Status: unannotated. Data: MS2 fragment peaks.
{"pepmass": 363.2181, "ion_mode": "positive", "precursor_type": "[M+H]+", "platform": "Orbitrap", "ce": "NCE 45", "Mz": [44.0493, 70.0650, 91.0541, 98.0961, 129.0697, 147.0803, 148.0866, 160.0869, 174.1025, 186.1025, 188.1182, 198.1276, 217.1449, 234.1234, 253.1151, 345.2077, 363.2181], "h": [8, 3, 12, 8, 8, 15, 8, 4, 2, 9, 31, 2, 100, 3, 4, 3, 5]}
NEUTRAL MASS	362.2107
PRECURSOR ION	C22H27N4O+
FRAGMENTS	217.1449 C12H17N4+, 188.1182 C11H14N3+, 186.1025 C11H12N3+, 147.0803 C10H11O+, 129.0697 C10H9+, 98.0961 C6H12N+, 91.0541 C7H7+, 44.0493 C2H6N+
DIAGNOSTIC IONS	91.0541 = benzyl/tropylium, 70.0650 = pyrrolinium (proline/pyrrolidine immonium)
FORMULA	C22H26N4O
RDBE	12
GROUPS	amide, benzene ring, pyridine, pyrrolidine, imidazole
SMILES	CCn1c(C2CCN(C(=O)CCCc3ccccc3)C2)nc2cccnc21
NAME	1-(3-{3-ETHYL-3H-IMIDAZO[4,5-B]PYRIDIN-2-YL}PYRROLIDIN-1-YL)-4-PHENYLBUTAN-1-ONE
